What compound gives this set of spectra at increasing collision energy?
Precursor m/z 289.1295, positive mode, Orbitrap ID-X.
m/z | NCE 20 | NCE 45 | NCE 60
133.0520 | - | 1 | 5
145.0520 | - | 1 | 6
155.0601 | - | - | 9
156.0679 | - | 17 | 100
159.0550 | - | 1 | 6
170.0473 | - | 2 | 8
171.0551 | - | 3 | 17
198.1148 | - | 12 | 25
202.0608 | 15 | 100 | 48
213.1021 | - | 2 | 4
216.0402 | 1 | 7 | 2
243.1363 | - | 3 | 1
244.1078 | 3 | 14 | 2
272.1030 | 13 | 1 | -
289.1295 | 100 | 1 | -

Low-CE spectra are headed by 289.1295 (C14H17N4O3+); high-CE spectra are headed by 156.0679 (C10H8N2+).
- Which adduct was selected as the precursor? [M+H]+
- Which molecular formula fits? C14H16N4O3
- Predicted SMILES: CC(C)(CNc1ccnc2c([N+](=O)[O-])cccc12)C(N)=O
